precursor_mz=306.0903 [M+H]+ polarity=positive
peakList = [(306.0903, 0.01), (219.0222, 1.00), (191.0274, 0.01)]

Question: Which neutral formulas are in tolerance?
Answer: C11H19ClF3NOS (+0.7 ppm), C14H15N3O3S (-1.3 ppm), C8H18Cl2FN5O2 (+2.8 ppm), C10H18ClF2NO5 (-3.7 ppm), C15H16NO4P (+4.4 ppm); 28 CHNOPSFCl formulas within 5 ppm
Question: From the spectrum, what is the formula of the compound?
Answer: C14H15N3O3S
Question: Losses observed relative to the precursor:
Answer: C4H9NO (morpholine) to 219.0222
Question: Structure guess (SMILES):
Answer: O=C(CSc1ccc(-c2ccco2)nn1)N1CCOCC1
Question: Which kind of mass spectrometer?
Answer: Orbitrap ID-X
Question: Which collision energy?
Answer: NCE 15
